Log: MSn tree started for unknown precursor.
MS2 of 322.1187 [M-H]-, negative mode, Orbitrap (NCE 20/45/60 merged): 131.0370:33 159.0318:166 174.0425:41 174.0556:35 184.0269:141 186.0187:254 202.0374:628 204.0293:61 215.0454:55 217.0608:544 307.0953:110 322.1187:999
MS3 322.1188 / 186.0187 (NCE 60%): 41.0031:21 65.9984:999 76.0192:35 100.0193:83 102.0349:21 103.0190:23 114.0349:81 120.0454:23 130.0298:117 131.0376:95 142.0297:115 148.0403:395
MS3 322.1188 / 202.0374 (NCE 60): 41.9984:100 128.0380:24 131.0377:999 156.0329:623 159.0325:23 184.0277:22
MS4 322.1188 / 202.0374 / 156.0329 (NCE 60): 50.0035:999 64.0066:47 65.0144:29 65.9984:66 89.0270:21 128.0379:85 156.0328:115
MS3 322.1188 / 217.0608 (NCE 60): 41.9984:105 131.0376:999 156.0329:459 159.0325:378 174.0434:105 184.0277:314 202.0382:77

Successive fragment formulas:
C18H16N3O3-, minus C8H12N2 gives C10H4NO3-
C18H16N3O3-, minus C8H10N gives C10H6N2O3-, minus CH2O2 gives C9H4N2O-
C18H16N3O3-, minus C7H7N gives C11H9N2O3-
Formula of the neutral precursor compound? C18H17N3O3. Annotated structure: COc1ccc2c(=O)c(C(=O)NCCc3ccccn3)c[nH]c2c1.
